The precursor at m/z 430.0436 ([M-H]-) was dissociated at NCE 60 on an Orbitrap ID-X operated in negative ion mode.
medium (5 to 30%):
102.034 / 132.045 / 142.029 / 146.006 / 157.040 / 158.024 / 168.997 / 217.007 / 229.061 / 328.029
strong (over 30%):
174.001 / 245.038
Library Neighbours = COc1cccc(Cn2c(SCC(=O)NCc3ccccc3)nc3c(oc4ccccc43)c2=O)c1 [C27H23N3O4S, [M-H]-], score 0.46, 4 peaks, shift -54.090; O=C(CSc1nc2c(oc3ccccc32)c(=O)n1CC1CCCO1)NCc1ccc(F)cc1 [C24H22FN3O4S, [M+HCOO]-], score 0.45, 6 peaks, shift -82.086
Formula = C20H15ClFN3O3S
Fragments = 157.040 C9H5N2O-, 132.045 C8H6NO-
Rdbe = 14
Smiles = O=c1c2oc3ccccc3c2nc(SCC(=O)Nc2ccc(F)c(Cl)c2)n1CC
